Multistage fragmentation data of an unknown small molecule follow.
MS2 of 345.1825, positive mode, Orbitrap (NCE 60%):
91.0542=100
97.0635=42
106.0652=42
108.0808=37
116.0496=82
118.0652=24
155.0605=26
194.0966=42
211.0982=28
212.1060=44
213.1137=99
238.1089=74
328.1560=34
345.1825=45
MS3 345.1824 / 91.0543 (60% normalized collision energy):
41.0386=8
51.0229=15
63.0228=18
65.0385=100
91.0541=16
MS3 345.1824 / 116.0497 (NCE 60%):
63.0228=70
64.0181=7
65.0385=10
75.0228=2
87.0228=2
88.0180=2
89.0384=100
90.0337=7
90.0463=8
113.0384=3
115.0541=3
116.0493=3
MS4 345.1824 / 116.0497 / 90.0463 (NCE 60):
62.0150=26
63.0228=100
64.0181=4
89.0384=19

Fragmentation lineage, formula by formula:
C20H21N6+, minus C13H14N6 gives C7H7+
Adduct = [M+H]+
Formula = C20H20N6
Smiles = c1(C)ccccc1Nc1nc(Nc2ccc(C)cc2)nc2c1cnn2C
